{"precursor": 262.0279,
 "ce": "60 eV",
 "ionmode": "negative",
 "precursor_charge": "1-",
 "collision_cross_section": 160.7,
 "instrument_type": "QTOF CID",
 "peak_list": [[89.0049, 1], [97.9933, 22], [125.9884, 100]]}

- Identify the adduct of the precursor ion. [M-H]-
- Candidate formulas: C13H10ClNO3 (+1.0 ppm), C11H12ClF2NS (+1.8 ppm), C10H11ClFNO4 (-3.4 ppm); 36 CHNOPSFCl formulas within 10 ppm
- Formula: C13H10ClNO3
- What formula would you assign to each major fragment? 125.9884 C6H3ClO-, 97.9933 C5H3Cl-
- Identify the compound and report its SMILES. O=C(OCc1ccccn1)c1ccc(O)c(Cl)c1
